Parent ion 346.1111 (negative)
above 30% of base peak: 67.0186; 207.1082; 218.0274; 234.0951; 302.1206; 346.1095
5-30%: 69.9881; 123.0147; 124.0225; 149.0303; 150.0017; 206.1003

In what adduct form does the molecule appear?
[M-H]-
What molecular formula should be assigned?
C18H21NO4S
Resolved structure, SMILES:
CC(C)(C)C1CCc2c(sc(NC(=O)c3ccco3)c2C(=O)O)C1
Compound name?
CaCCinh-A01
Which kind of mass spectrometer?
Orbitrap ID-X, MSn scans merged into one pseudo-MS2
Energy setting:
NCE 20/40/45/60 merged
